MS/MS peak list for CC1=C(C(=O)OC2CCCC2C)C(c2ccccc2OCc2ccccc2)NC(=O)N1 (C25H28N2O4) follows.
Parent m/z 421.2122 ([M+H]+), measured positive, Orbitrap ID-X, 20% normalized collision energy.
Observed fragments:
m/z	91.054	155.045	188.070	189.054	190.086	237.124	252.139	261.090	271.133	279.102	296.128	321.124	378.206
I(rel)	78	72	18	86	17	18	11	17	100	45	17	6	9
annotation	C7H7+	C6H7N2O3+	C11H10NO2+	C11H9O3+	C11H12NO2+	C12H17N2O3+	C17H18NO+	C18H13O2+	C17H19O3+	C18H15O3+	C18H18NO3+	C19H17N2O3+	C24H28NO3+
